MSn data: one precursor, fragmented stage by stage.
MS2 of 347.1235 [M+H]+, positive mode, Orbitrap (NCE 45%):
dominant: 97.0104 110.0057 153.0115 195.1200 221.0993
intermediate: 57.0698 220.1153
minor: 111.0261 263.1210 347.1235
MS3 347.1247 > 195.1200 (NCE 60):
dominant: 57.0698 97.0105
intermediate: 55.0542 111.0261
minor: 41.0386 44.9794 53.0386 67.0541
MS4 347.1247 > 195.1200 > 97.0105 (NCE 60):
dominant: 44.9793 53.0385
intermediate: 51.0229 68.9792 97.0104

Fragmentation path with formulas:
C18H23N2OS2+ -(C6H4N2OS)-> C12H19S+ -(C7H14)-> C5H5S+
formula: C18H22N2OS2
smiles: CC(C)(C)C1CCc2c(C(=O)NN=Cc3cccs3)csc2C1
